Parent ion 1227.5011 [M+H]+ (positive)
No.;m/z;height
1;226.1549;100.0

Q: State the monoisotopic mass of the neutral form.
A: 1226.4961
Q: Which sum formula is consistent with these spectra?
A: C52H74N16O15S2
Q: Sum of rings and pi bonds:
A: 24
Q: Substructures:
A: amide, lactam, phenol, primary amine, benzene ring, pyrrolidine
Q: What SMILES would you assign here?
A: NCCCCC(NC(=O)C1CCCN1C(=O)C1CSSCC(NC(=O)CNC(=O)CNC(=O)CN)C(=O)NC(Cc2ccc(O)cc2)C(=O)NC(Cc2ccccc2)C(=O)NC(CCC(N)=O)C(=O)NC(CC(N)=O)C(=O)N1)C(=O)NCC(N)=O
Q: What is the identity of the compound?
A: Terlipressin
Q: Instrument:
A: Orbitrap ID-X
Q: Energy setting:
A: 30% (normalized)
